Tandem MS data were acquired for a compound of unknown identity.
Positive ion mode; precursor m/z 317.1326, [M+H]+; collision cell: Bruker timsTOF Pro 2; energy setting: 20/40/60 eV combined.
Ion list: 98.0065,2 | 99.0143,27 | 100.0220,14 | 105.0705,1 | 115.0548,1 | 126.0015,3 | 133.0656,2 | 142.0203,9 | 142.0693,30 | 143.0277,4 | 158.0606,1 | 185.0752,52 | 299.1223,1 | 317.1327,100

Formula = C17H20N2O2S
Smiles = c1nc(CC(C)C)sc1C(=O)NC1c2ccccc2CC1O
